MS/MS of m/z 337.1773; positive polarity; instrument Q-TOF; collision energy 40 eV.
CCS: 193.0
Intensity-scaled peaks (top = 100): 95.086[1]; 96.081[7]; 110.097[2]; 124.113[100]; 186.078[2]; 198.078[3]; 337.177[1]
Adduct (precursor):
[M+H]+
Top-ranked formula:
C18H20N6O
Molecular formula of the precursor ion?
C18H21N6O+
Which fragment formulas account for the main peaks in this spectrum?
198.078 C10H8N5+; 124.113 C8H14N+; 96.081 C6H10N+
2D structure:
c1cnn(-c2ccc(-c3noc(C45CCCN(CCC4)C5)n3)cn2)c1
Best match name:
5-{3-[6-(1H-pyrazol-1-yl)pyridin-3-yl]-1,2,4-oxadiazol-5-yl}-1-azabicyclo[3.3.1]nonane
